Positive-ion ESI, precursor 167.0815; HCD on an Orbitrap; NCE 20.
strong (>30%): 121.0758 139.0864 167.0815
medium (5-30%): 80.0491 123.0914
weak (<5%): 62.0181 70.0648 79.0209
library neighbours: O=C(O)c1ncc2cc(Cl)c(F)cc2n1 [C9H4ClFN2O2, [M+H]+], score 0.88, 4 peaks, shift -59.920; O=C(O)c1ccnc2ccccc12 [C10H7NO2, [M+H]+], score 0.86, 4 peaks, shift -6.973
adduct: [M+H]+
neutral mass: 166.0742
formula: C8H10N2O2
precursor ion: C8H11N2O2+
fragments: 139.0864 C7H11N2O+; 123.0914 C7H11N2+; 121.0758 C7H9N2+
smiles: Cc1nc(C)c(C(=O)O)nc1C
